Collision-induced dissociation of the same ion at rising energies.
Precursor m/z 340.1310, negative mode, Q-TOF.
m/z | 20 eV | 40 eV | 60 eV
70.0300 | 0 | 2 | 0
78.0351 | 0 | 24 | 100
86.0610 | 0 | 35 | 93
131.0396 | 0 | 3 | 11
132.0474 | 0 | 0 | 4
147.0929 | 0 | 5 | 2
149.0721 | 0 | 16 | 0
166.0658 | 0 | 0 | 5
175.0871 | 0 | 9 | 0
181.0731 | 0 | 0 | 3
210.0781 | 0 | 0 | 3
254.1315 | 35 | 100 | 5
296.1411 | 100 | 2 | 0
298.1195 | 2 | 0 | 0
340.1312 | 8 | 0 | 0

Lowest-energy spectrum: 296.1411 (C17H18N3O2-) on top. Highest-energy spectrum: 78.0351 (C5H4N-) on top.
What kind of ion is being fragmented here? [M-H]-. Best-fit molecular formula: C18H19N3O4. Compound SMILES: c1ccc(NC(=O)c2ccc(C(=O)O)nc2)c(CN(CC)C(C)=O)c1.
